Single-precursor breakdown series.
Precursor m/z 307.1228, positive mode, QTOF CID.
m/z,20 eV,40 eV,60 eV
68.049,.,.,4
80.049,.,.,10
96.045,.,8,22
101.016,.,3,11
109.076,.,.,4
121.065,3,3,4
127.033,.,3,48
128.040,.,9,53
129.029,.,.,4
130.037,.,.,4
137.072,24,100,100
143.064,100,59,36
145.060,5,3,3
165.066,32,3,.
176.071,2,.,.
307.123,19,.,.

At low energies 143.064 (C6H11N2S+) dominates the spectrum; 137.072 (C7H9N2O+) does so at high energies.
Adduct: [M+H]+
Fragments: 165.066 C8H9N2O2+; 143.064 C6H11N2S+; 137.072 C7H9N2O+; 128.040 C5H8N2S+; 127.033 C5H7N2S+; 101.016 C3H5N2S+
Formula: C14H18N4O2S
Smiles: Cc1nc(C)c(CC(=O)Nc2nc(C(C)C)cs2)c(=O)[nH]1
